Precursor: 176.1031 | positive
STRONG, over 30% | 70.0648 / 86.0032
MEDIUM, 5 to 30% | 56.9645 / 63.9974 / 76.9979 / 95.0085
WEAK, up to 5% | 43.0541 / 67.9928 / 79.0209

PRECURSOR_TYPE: [M+H]+
Possible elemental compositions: C6H13N3O3 (+0.8 ppm)
Formula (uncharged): C6H13N3O3
How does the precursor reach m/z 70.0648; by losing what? C2H6N2O3
Compound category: Carboxylic acids and derivatives / Amino acids, peptides, and analogues
Origin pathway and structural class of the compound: Amino acids and Peptides > Small peptides
Which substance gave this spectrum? citrulline
Structure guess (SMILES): NC(=O)NCCCC(N)C(=O)O
Instrument: Orbitrap ID-X
CE: 60% (normalized)
